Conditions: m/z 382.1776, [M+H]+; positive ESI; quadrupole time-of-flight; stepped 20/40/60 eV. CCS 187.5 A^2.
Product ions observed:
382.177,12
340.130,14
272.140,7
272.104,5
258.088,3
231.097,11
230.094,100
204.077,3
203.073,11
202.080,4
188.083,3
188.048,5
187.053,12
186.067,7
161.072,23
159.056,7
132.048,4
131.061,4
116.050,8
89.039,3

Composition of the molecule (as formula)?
C21H23N3O4
Predicted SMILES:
CC(C)c1noc2nc(C3CC3)cc(C(=O)N3CCOCC3c3ccco3)c12
